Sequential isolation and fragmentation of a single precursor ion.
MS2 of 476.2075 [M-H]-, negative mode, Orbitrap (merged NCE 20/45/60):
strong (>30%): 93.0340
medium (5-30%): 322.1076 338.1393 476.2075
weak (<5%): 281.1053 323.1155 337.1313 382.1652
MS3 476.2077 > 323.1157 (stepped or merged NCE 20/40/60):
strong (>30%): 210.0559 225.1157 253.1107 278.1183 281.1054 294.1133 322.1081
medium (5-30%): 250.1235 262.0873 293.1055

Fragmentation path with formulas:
C28H30NO6- -(C9H13O2)-> C19H17NO4-
1. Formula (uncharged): C28H31NO6
2. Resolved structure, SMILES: COc1ccc(C2C(C(=O)OCCOc3ccccc3)=C(C)NC3=C2C(=O)CC(C)(C)C3)cc1O
